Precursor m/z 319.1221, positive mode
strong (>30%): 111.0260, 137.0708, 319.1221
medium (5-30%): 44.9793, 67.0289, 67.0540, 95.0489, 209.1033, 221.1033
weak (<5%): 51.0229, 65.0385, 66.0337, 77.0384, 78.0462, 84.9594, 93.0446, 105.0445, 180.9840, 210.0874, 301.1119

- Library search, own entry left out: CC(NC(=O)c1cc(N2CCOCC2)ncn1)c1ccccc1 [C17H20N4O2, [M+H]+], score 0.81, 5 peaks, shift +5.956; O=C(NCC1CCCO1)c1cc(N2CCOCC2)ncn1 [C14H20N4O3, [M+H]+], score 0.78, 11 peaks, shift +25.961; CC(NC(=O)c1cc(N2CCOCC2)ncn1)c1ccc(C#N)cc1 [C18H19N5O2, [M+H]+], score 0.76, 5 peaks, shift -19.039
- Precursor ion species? [M+H]+
- Neutral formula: C15H18N4O2S
- Propose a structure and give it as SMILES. O=C(NCCc1cccs1)c1cc(N2CCOCC2)ncn1
- Instrument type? Orbitrap ID-X, MSn scans merged into one pseudo-MS2
- CE: NCE 20/40/45/60 merged
